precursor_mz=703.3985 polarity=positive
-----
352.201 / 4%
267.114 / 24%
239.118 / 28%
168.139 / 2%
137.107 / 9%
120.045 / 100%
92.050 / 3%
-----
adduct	[2M+H]+
neutral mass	351.1947
formula	C21H25N3O2
groups	amide, benzene ring, pyridine, piperidine
smiles	Cc1ccc(N(CC(=O)N2CCCCC2)C(=O)c2ccc(C)nc2)cc1
instrument	Bruker timsTOF Pro 2
collision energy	60 eV
ccs	270.2
